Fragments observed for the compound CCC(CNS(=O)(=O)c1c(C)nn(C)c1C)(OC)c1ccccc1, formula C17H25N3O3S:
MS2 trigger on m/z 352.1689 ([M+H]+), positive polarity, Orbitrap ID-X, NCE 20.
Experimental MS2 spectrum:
# peak_mz	Intensity
131.0854	12
146.0961	3
147.1041	6
173.0378	70
190.0642	6
320.1423	100
352.1682	62
